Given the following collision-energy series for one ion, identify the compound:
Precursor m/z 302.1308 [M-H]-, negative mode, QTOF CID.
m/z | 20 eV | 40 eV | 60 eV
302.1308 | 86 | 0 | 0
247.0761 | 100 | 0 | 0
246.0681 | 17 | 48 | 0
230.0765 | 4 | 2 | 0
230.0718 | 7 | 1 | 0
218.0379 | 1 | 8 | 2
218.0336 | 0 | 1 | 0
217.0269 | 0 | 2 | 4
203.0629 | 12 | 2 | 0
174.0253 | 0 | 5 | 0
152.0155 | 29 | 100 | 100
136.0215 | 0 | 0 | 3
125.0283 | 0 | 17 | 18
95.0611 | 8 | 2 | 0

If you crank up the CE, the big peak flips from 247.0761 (C12H10FN3O2-) to 152.0155 (C7H3FNO2-).
Q: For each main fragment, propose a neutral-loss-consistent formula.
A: 247.0761 C12H10FN3O2-, 246.0681 C12H9FN3O2-, 203.0629 C11H8FN2O-, 152.0155 C7H3FNO2-, 125.0283 C6H4FNO-
Q: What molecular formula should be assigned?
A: C16H18FN3O2
Q: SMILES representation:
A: CCn1cc(C(=O)Nc2ccc(F)cc2OCC2CC2)cn1
